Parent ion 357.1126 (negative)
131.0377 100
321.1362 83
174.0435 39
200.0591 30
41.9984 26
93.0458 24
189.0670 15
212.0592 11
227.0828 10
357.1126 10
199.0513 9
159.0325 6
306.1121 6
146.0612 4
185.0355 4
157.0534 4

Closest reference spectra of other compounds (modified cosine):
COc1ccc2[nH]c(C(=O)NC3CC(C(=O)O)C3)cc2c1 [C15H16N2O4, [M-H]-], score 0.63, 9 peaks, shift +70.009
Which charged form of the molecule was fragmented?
[M+Cl]-
Calc. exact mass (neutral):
322.1430
Elemental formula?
C18H18N4O2
Identify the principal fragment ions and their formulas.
321.1362 C18H17N4O2-; 93.0458 C5H5N2-; 41.9984 CNO-
Key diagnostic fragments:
41.9984 = cyanate
What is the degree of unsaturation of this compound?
12
Structural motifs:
amide; methoxy; benzene ring; pyridine; indole
Structure, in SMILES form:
COc1ccc2cc(C(=O)NC3CN(c4ccccn4)C3)[nH]c2c1
Name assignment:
6-methoxy-N-[1-(pyridin-2-yl)azetidin-3-yl]-1H-indole-2-carboxamide
MS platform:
Orbitrap ID-X, MSn scans merged into one pseudo-MS2
Collision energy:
stepped or merged NCE 15/20/40/60
